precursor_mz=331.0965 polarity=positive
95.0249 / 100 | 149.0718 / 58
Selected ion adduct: [M+H]+. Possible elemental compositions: C9H15ClN10S (+0.6 ppm), C16H15ClN4O2 (+2.6 ppm), C11H13ClF2N8 (-8.3 ppm), C10H20Cl2N4O4 (+9.3 ppm), C21H15ClN2 (-9.6 ppm); 83 CHNOPSFCl formulas within 10 ppm. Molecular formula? C16H15ClN4O2. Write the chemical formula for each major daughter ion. 149.0718 C8H9N2O+. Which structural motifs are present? methoxy, benzene ring, pyrazole, aryl chloride. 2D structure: COc1c(Cl)cccc1-c1noc(-c2cnn(CC3CC3)c2)n1. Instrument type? Bruker timsTOF Pro 2. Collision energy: 40 eV. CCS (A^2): 177.1.
